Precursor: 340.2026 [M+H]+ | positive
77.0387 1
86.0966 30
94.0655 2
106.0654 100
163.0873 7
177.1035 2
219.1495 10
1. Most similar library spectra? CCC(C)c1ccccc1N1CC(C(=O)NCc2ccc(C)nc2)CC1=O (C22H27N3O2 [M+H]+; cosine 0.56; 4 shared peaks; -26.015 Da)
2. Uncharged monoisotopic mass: 339.1947
3. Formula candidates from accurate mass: C20H25N3O2 (+1.9 ppm), C15H25F4N3O (+5.7 ppm), C18H24F3N3 (+9.1 ppm); 29 CHNOPSFCl formulas within 10 ppm
4. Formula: C20H25N3O2
5. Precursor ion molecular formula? C20H26N3O2+
6. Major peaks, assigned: 219.1495 C13H19N2O+, 106.0654 C7H8N+, 86.0966 C5H12N+
7. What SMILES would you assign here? CC(C)CN(CC(=O)Nc1ccccc1)CC(=O)Nc1ccccc1
8. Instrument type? Bruker timsTOF Pro 2
9. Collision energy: 40 eV
10. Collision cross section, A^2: 189.7
